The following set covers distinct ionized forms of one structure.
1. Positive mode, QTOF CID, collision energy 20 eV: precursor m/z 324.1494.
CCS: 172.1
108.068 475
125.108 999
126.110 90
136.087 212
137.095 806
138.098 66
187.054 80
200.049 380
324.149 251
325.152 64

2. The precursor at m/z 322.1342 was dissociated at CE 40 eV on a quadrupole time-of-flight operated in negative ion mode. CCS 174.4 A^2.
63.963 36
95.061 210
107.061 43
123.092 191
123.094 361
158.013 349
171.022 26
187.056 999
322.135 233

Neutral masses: 323.1421 from 324.1494 as [M+H]+, 323.1415 from 322.1342 as [M-H]-.
- Proposed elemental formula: C14H21N5O2S
- Annotate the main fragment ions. from the [M-H]- precursor, 187.056 C7H11N2O2S-, 123.092 C7H11N2-, 107.061 C6H7N2-, 95.061 C5H7N2-, 63.963 O2S-
- Compound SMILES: CCn1nc(C)c(S(=O)(=O)Nc2cccnc2N(C)C)c1C
- Compound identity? N-[2-(dimethylamino)pyridin-3-yl]-1-ethyl-3,5-dimethyl-1H-pyrazole-4-sulfonamide
